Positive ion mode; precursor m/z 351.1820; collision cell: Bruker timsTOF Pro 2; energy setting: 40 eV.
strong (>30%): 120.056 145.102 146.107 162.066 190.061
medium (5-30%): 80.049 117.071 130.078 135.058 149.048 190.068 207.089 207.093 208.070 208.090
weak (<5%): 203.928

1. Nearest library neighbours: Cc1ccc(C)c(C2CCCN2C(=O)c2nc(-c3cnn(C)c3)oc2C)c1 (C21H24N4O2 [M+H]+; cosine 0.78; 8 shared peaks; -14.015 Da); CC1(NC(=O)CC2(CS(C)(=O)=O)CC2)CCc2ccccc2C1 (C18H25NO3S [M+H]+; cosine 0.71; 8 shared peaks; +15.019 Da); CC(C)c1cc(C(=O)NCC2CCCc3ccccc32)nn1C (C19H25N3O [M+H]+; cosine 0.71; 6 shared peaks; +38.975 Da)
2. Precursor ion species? [M+H]+
3. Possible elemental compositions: C20H22N4O2 (+1.3 ppm), C10H23FN10OS (-3.9 ppm), C12H26F4N4OS (-4.6 ppm), C16H18N10 (+8.9 ppm); 47 CHNOPSFCl formulas within 10 ppm
4. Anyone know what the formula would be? C20H22N4O2
5. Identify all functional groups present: amide, benzene ring, pyrazole
6. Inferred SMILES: N(C(=O)c1nc(-c2cnn(C)c2)oc1C)C1(C)CCCc2ccccc21
7. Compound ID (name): 5-methyl-N-(1-methyl-1,2,3,4-tetrahydronaphthalen-1-yl)-2-(1-methyl-1H-pyrazol-4-yl)-1,3-oxazole-4-carboxamide
